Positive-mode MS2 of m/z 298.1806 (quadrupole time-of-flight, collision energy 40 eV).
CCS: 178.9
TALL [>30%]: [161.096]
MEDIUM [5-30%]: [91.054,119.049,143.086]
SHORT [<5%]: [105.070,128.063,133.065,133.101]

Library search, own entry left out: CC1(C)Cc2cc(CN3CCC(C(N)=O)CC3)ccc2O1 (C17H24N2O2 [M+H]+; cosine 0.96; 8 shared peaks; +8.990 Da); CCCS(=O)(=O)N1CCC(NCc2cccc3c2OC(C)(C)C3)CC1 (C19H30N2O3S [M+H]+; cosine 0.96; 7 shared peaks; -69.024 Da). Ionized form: [M+H]+. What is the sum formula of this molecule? C19H23NO2. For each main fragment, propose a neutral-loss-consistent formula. 161.096 C11H13O+; 119.049 C8H7O+; 91.054 C7H7+. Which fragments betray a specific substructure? 91.054 = benzyl/tropylium. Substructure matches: alcohol; secondary amine; benzene ring. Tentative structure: c12cc(CNCc3ccccc3CO)ccc1OC(C)(C)C2.
